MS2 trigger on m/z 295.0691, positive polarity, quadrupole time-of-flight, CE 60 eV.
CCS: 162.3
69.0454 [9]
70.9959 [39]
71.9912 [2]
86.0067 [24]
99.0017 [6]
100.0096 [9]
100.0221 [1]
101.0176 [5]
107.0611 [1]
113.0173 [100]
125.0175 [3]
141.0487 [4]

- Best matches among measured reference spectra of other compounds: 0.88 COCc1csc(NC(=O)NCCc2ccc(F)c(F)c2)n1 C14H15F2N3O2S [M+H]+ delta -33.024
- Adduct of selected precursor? [M+H]+
- Formulas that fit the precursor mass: C14H9F3N2O2 (+0.7 ppm), C12H14N4OS2 (+3.1 ppm), C11H16ClFN2O2S (+4.5 ppm); 60 CHNOPSFCl formulas within 10 ppm
- What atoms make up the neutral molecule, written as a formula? C12H14N4OS2
- Groups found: amide; thioether; imidazole; thiazole
- SMILES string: CC(=O)Nc1nc(CSc2nccn2C2CC2)cs1
